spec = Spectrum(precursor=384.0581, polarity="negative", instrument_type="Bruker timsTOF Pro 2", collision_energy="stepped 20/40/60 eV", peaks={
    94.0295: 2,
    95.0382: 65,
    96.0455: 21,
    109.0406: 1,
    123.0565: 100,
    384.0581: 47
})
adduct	[M-H]-
formula	C19H16ClN3O2S
rdbe	13
smiles	Cc1ccc(=O)n(CC(=O)Nc2ccc(Sc3ccccc3Cl)cc2)n1
